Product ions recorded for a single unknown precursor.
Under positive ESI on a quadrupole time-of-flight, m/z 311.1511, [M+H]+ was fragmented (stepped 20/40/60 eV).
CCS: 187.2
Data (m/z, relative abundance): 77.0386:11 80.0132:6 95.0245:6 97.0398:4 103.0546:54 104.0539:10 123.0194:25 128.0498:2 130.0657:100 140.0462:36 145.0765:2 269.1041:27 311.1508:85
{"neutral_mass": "310.1430", "precursor_ion": "C17H19N4O2+", "fragments": "269.1041 C14H13N4O2+; 140.0462 C5H6N3O2+; 130.0657 C9H8N+; 123.0194 C5H3N2O2+; 103.0546 C8H7+", "neutral_losses": "C3H6 (propene) to 269.1041", "diagnostic_ions": "77.0386 = phenyl", "formula": "C17H18N4O2", "rdbe": "11", "groups": "amide; nitrile; benzene ring", "smiles": "C(C)(NC(=O)c1ccc(=O)n(CCC)n1)c1ccc(C#N)cc1"}
